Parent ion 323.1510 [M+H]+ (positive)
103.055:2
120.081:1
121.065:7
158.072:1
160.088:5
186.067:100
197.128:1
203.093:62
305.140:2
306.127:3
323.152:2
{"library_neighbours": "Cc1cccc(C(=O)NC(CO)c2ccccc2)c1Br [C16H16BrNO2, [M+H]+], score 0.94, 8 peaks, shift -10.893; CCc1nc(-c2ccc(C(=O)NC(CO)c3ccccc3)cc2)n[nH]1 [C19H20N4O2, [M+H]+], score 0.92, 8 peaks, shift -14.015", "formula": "C18H18N4O2", "precursor_ion": "C18H19N4O2+", "smiles": "Cn1cnc(-c2ccc(C(=O)NC(CO)c3ccccc3)cc2)n1", "instrument": "Bruker timsTOF Pro 2", "collision_energy": "20 eV", "ccs": "183.5"}
